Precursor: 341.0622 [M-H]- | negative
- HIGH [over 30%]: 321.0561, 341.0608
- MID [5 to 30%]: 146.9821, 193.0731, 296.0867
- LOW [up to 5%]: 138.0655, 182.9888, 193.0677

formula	C14H13ClF2N4O2
fragments	321.0561 C14H11ClFN4O2-, 193.0731 C8H9N4O2-, 146.9821 C6H2ClF2-, 138.0655 C6H8N3O-
neutral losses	FH (hydrogen fluoride) to 321.0561
smiles	O=C(NCC1CCOC1c1ncn[nH]1)c1ccc(F)c(Cl)c1F
instrument	Bruker timsTOF Pro 2
collision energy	20/40/60 eV combined
ccs	179.7
